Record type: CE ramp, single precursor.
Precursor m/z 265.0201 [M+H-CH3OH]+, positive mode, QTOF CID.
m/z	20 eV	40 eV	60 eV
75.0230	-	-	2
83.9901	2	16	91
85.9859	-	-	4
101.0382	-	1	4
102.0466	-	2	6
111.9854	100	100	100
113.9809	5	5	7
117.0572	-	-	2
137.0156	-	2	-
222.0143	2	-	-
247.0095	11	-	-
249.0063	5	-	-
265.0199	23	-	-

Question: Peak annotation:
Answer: 247.0095 C12H8ClN2S+, 111.9854 C4H2NOS+, 83.9901 C3H2NS+
Question: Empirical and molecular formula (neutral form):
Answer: C13H13ClN2O2S
Question: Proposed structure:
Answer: COC(CNC(=O)c1cscn1)c1ccc(Cl)cc1
